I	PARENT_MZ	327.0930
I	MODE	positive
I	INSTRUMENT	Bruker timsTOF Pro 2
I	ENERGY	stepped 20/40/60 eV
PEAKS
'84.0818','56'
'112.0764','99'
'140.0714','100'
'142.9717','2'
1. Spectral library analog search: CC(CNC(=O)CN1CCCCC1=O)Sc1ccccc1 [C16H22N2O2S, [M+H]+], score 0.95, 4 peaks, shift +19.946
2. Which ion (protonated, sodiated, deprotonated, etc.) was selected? [M+H]+
3. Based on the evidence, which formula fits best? C15H19ClN2O2S
4. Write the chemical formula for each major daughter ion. 140.0714 C7H10NO2+; 112.0764 C6H10NO+; 84.0818 C5H10N+
5. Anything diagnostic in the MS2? 84.0818 = tetrahydropyridinium (piperidine type)
6. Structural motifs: amide; lactam; thioether; benzene ring; aryl chloride
7. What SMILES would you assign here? O=C(CN1CCCCC1=O)NCCSc1ccc(Cl)cc1
